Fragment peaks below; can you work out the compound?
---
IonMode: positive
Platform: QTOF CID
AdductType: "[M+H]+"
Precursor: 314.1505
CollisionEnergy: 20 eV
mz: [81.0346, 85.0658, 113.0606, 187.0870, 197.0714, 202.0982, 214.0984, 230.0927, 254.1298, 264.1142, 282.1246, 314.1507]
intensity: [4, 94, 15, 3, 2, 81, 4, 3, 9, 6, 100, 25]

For [M+H]+ the neutral molecule weighs 314.1505 - 1.0073 = 313.1432.
Within 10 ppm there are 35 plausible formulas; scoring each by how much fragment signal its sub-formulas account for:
C10H25ClN5O2P -0.7 ppm, 62%
C9H21ClFN7O2 +0.9 ppm, 62%
C8H21FN7O3P +1.5 ppm, 66%
C17H19N3O3 +1.9 ppm, 63%
Equal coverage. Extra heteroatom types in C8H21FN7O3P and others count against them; C17H19N3O3 stands (+1.9 ppm, RDBE 10).
My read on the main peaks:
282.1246 C16H16N3O2+, loss of methanol (CH4O)
264.1142 C16H14N3O+, loss of CH6O2
254.1298 C15H16N3O+, loss of C2H4O2
230.0927 C12H12N3O2+, loss of C5H8O
214.0984 C12H12N3O+, loss of C5H8O2
202.0982 C11H12N3O+, loss of C6H8O2
85.0658 C5H9O+, loss of C12H11N3O2
Match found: C17H19N3O3 / COC1(c2nc(-c3cccc(N4CCCC4=O)c3)no2)CCC1
